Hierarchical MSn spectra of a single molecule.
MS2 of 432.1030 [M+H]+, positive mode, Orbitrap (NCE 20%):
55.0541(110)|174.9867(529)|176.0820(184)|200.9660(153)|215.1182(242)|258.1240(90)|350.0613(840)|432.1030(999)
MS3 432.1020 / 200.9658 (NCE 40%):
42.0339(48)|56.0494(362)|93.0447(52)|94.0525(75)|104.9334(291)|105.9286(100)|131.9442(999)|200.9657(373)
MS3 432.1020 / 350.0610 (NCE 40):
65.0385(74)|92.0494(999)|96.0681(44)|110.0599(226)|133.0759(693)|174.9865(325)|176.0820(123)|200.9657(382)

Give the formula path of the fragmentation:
C19H23BrN5O2+, minus C13H17N3O gives C6H6BrN2O+
C19H23BrN5O2+, minus C5H6O gives C14H17BrN5O+
{"formula": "C19H22BrN5O2", "name": "N-(3-{N-[(4-bromo-1,3-dimethyl-1H-pyrazol-5-yl)carbonyl]ethanehydrazonoyl}phenyl)cyclobutanecarboxamide", "smiles": "CC(=NNC(=O)c1c(Br)c(C)nn1C)c1cccc(NC(=O)C2CCC2)c1"}
